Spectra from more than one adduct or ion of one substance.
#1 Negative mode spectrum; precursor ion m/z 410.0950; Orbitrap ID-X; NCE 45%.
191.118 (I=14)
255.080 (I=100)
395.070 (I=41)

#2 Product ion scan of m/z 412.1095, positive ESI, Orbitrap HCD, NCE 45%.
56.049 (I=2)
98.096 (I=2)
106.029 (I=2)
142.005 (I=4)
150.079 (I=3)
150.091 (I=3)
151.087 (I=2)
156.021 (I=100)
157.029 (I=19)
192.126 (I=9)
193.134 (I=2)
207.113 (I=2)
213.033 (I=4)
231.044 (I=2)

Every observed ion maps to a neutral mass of 411.1023 from 410.0950 as [M-H]-; 411.1022 from 412.1095 as [M+H]+.
1. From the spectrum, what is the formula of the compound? C18H22ClN3O4S
2. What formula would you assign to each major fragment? from the [M-H]- precursor, 395.070 C17H18ClN3O4S-; 191.118 C11H15N2O-
3. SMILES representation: COc1ccc(NS(=O)(=O)c2cc3n(c2)CCCN(C(C)C)C3=O)cc1Cl
4. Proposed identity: N-(3-CHLORO-4-METHOXYPHENYL)-1-OXO-2-(PROPAN-2-YL)-1H,2H,3H,4H,5H-PYRROLO[1,2-A][1,4]DIAZEPINE-8-SULFONAMIDE
